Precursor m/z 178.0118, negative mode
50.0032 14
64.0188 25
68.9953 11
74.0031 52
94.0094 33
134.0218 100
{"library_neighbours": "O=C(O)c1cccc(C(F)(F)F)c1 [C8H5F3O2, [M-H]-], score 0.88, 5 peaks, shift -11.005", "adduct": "[M-H]-", "formula": "C6H4F3NO2", "smiles": "O=C(O)c1c[nH]c(C(F)(F)F)c1", "instrument": "Orbitrap ID-X", "collision_energy": "60% (normalized)"}
